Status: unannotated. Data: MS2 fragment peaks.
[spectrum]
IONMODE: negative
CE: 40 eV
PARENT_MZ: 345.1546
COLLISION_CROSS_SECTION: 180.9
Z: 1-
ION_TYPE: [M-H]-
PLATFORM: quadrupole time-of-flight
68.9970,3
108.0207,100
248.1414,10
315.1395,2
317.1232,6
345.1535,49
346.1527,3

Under [M-H]-, neutral M equals 345.1546 + 1.0073 = 346.1619 Da.
10 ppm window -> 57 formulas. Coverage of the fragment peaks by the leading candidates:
C15H21F3N4O2 +0.6 ppm, 98%
C13H18N10O2 +1.3 ppm, 98%
C20H26O3S +4.7 ppm, 98%
C12H22N6O6 +5.2 ppm, 98%
Fragment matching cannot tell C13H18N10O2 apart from C15H21F3N4O2; the correct formula is C15H21F3N4O2 (+0.6 ppm, RDBE 6).
Interpreting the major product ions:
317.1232 C13H16F3N4O2-, loss of ethylene (C2H4)
248.1414 C13H18N3O2-, loss of C2H2F3N
108.0207 C4H2N3O-, loss of C11H18F3NO
For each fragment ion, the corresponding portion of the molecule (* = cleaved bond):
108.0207 *C(=O)Nc1cnn(*)c1
Spectrum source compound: O=C(Nc1cnn(CC(F)(F)F)c1)C1COCCN1CC1CCC1, C15H21F3N4O2.
